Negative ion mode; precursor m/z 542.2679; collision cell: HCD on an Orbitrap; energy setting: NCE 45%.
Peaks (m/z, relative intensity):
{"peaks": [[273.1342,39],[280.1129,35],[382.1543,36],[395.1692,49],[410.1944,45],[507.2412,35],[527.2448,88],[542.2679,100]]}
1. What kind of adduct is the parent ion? [M-H]-
2. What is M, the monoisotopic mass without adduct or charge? 543.2769
3. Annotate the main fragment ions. 527.2448 C26H31F2N7O3-, 410.1944 C20H24N7O3-
4. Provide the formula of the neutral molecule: C27H35F2N7O3
5. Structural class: Organoheterocyclic compounds / Pyrimidodiazepines
6. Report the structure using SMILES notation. COc1cc(C(=O)NC2CCN(C)CC2)ccc1Nc1ncc2c(n1)N(C1CCCC1)CC(F)(F)C(=O)N2C
